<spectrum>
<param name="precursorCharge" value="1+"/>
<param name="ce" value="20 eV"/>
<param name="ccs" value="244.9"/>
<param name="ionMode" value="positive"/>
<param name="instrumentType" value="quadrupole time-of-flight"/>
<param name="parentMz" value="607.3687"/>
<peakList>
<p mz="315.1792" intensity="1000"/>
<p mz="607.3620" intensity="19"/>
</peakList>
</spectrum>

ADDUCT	[2M+Na]+
FORMULA	C15H24N4O2
FRAGMENTS	315.1792 C15H24N4NaO2+
